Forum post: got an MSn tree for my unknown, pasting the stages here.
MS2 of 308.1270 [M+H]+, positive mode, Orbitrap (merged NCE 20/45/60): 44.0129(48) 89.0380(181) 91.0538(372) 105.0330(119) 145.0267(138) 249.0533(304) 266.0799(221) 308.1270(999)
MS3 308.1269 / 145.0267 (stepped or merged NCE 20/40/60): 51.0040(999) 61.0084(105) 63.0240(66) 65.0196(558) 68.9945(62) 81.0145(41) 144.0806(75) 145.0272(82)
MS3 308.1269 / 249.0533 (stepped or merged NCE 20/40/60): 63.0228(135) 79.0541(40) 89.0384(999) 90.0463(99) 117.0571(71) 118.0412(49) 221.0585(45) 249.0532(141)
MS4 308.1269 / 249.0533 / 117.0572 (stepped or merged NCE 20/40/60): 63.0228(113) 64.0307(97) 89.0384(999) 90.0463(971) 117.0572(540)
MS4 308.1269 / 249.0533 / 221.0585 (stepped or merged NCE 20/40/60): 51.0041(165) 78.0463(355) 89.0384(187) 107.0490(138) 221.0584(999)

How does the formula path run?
C14H18F4NO2+, minus C10H13NO gives C4H5F4O+
C14H18F4NO2+, minus C3H9N gives C11H9F4O2+, minus CO gives C10H9F4O+
FORMULA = C14H17F4NO2
SMILES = CC(C)NC(=O)c1ccc(COCC(F)(F)C(F)F)cc1
